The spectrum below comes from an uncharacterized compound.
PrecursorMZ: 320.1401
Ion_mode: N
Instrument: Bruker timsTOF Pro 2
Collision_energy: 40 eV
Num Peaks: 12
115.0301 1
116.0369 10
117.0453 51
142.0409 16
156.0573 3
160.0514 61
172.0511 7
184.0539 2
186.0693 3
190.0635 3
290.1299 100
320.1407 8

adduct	[M-H]-
formula	C19H19N3O2
smiles	O=C(c1cccc2[nH]c(CO)nc12)N1CCC(c2ccccc2)C1
